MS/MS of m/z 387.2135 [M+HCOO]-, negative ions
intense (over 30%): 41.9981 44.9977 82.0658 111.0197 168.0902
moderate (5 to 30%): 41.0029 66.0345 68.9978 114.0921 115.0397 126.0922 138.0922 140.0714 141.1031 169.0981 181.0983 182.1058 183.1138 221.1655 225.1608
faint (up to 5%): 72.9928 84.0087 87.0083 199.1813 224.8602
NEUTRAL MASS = 342.2155
FORMULA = C17H30N2O5
PRECURSOR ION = C18H31N2O7-
FRAGMENTS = 168.0902 C8H12N2O2-, 82.0658 C5H8N-, 68.9978 C3HO2-, 44.9977 CHO2-, 41.9981 CNO-
CLASS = Organoheterocyclic compounds > Epoxides > Oxirane carboxylic acids and derivatives
GROUPS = ester; amide; epoxide
SMILES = CCOC(=O)C1OC1C(=O)NC(CC(C)C)C(=O)NCCC(C)C
NAME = Aloxistatin
INSTRUMENT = Orbitrap ID-X
COLLISION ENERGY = NCE 60%
